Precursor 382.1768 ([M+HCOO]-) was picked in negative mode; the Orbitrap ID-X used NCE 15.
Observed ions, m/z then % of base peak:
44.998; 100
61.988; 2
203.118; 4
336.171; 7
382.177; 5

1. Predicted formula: C20H23N3O2
2. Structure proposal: Cc1ccc(N2CC(CNC(=O)NCc3ccccc3)CC2=O)cc1
